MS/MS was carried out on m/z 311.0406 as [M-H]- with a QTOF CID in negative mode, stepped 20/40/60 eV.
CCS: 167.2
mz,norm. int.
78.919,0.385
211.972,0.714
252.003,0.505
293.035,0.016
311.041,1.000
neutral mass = 312.0473
formula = C13H17BrN2O2
smiles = Cc1cc(Br)cc(C(=O)NC(C)(C)CC(N)=O)c1
